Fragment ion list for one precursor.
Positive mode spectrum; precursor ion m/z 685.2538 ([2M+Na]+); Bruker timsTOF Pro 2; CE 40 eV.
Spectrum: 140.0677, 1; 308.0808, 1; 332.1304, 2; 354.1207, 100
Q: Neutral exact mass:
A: 331.1321
Q: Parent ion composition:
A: C40H34N6NaO4+
Q: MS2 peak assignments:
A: 354.1207 C20H17N3NaO2+
Q: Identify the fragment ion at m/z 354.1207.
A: C20H17N3NaO2+
Q: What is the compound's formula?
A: C20H17N3O2
Q: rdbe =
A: 14
Q: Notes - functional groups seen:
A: benzene ring, pyrazole
Q: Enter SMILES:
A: C(Nc1ccn(-c2ccccc2)n1)c1cc(=O)oc2cc(C)ccc12
